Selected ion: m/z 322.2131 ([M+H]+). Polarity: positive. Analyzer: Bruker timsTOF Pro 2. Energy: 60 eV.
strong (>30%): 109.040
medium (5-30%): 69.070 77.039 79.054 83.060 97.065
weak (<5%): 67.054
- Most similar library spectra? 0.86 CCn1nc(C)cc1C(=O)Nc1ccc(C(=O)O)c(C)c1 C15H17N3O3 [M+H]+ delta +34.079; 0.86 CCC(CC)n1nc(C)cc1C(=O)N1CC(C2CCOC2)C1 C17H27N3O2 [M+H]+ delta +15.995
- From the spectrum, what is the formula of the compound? C17H27N3O3
- Formula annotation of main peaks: 109.040 C5H5N2O+, 97.065 C6H9O+, 83.060 C4H7N2+
- Which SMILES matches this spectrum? COCC1(NC(=O)c2cc(C)n(C(C)C3CC3)n2)CCOCC1
